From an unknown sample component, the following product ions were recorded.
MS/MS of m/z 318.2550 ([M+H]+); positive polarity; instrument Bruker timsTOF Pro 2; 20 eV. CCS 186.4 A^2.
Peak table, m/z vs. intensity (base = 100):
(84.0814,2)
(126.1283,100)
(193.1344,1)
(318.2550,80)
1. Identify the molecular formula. C19H31N3O
2. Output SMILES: CC(C)NC(=O)Cc1ccc(NC2CCN(C(C)C)CC2)cc1
